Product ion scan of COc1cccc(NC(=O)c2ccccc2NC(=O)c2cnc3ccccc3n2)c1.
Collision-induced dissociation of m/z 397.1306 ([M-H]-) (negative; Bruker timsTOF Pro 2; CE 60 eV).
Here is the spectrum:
102.036 [15] [C7H4N-] 107.038 [100] 117.045 [10] [C7H5N2-] 118.029 [10] [C7H4NO-]
118.042 [3] 122.059 [4] [C7H8NO-] 134.021 [2] 134.024 [3] [C7H4NO2-]
224.057 [3] [C13H8N2O2-] 225.070 [3] 252.054 [3]
CCS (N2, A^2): 193.8
